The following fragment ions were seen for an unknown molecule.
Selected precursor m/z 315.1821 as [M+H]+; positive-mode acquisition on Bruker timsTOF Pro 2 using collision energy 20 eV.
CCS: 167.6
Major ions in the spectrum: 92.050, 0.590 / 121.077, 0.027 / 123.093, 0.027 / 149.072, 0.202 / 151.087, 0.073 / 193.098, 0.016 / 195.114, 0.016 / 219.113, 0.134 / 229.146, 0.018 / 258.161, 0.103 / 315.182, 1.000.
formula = C17H22N4O2
smiles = CCn1nccc1C1OCCC1C(=O)N(C)Cc1cccnc1
